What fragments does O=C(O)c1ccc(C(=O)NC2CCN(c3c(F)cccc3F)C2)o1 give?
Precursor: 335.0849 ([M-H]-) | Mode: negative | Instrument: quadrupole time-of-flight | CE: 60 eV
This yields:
dominant (over 30%): 128.0313
intermediate (5 to 30%): 88.0199 108.0215 108.0247 110.0255
minor (up to 5%): 146.0424
